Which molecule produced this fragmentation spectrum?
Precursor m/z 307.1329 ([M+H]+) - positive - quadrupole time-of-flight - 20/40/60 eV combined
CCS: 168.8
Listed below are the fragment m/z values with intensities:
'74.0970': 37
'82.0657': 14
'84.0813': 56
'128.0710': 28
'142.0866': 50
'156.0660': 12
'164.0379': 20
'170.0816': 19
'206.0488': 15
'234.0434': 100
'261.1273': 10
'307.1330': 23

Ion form [M+H]+; neutral M computed as 307.1329 - 1.0073 = 306.1256.
The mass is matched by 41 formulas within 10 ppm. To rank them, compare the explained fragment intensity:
C12H22N2O5S +2.2 ppm, 90%
C14H19N4O2P +3.5 ppm, 81%
C13H15FN6O2 +5.1 ppm, 73%
Preferred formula C12H22N2O5S -- +2.2 ppm, RDBE 3, strongest fragment support.
Assign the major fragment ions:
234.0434 C8H12NO5S+, loss of diethylamine (C4H11N)
206.0488 C7H12NO4S+, loss of C5H11NO
170.0816 C8H12NO3+, loss of C4H11NO2S
164.0379 C5H10NO3S+, loss of C7H13NO2
142.0866 C7H12NO2+, loss of C5H11NO3S
128.0710 C6H10NO2+, loss of C6H13NO3S
84.0813 C5H10N+, loss of C7H13NO5S
82.0657 C5H8N+, loss of C7H15NO5S
74.0970 C4H12N+, loss of C8H11NO5S
Assign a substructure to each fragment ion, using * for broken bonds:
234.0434 *S(=O)(=O)CC(=O)N1CCC(C)(C(=O)O)C1
170.0816 *CC(=O)N1CCC(C)(C(=O)O)C1
142.0866 *C(=O)N1CCC(C)(C(*)=O)C1
128.0710 *N1CCC(C)(C(=O)O)C1
Formula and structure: C12H22N2O5S; O=S(=O)(CC(=O)N1CCC(C)(C(=O)O)C1)N(CC)CC
